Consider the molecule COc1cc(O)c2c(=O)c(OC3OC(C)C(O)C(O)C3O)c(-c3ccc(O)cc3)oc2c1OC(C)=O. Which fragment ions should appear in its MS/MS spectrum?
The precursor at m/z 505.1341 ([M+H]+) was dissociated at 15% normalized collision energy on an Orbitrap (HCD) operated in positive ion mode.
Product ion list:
<MZ>71.049 85.028 129.054 147.065 359.076</MZ>
<ab>6 10 9 2 100</ab>
